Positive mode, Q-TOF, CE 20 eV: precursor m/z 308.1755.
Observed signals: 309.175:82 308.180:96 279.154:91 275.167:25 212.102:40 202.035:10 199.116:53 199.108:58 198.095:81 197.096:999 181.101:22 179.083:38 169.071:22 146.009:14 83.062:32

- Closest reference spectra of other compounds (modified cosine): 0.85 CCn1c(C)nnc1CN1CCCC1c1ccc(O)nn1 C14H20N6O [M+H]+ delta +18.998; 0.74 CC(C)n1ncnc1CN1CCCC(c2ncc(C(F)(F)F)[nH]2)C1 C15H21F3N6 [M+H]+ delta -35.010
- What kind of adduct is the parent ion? [M+H]+
- Top-ranked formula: C19H21N3O
- Structure, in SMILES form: c12ccccc1ccc1c2OCCCC1NCc1cnn(C)c1
